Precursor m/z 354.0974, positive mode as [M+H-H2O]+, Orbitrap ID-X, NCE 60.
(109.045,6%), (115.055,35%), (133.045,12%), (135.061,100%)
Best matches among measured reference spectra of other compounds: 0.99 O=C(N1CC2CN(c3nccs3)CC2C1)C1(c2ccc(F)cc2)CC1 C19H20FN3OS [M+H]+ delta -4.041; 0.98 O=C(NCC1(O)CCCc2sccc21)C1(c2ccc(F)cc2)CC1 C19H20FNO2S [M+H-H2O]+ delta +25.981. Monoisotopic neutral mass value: 371.0991. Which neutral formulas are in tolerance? C10H19F2N7O2S2 (-0.8 ppm), C15H21F4NOS2 (+1.7 ppm), C11H21N3O9S (+2.3 ppm), C13H18FN7OS2 (+2.3 ppm), C20H18FNO3S (+4.2 ppm); 56 CHNOPSFCl formulas within 5 ppm. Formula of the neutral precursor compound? C20H18FNO3S. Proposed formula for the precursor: C20H17FNO2S+. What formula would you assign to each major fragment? 135.061 C9H8F+; 133.045 C9H6F+; 115.055 C9H7+; 109.045 C7H6F+. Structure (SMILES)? O=C(NCC(O)c1ccc(-c2ccco2)s1)C1(c2ccc(F)cc2)CC1.
